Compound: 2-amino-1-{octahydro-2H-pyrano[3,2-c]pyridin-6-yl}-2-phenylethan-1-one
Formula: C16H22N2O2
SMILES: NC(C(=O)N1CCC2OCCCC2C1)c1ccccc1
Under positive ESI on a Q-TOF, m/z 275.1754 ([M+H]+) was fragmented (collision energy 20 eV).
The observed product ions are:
peak_mz	abundance
230.1547	1.00
106.0656	0.17
275.1753	0.12
142.1233	0.08
258.1493	0.08
140.1074	0.06
120.0813	0.04
